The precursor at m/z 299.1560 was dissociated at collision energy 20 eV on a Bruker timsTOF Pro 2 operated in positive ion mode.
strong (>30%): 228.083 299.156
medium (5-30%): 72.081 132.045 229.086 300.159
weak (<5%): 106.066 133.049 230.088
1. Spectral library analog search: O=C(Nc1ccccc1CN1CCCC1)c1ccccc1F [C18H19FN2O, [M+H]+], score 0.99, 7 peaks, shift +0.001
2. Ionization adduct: [M+H]+
3. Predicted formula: C18H19FN2O
4. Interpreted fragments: 228.083 C14H11FNO+, 132.045 C8H6NO+, 106.066 C7H8N+, 72.081 C4H10N+
5. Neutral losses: C4H9N (pyrrolidine) to 228.083
6. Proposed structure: O=C(Nc1ccccc1CN1CCCC1)c1cccc(F)c1
